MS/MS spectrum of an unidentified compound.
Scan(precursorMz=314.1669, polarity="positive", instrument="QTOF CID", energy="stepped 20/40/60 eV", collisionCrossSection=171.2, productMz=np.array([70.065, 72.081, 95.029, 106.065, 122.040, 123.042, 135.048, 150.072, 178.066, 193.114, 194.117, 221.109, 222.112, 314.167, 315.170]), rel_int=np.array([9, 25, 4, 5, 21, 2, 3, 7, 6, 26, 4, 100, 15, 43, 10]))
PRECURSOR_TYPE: [M+H]+. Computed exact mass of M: 313.1590. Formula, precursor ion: C18H21FN3O+. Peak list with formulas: 221.109 C12H14FN2O+; 193.114 C11H14FN2+; 72.081 C4H10N+. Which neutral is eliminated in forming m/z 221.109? C6H7N. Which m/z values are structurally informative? 70.065 = pyrrolinium (proline/pyrrolidine immonium). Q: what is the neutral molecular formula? C18H20FN3O. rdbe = 10. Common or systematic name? 1-(2-fluorophenyl)-3-{methyl[2-(pyridin-2-yl)ethyl]amino}pyrrolidin-2-one. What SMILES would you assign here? CN(CCc1ccccn1)C1CCN(c2ccccc2F)C1=O.
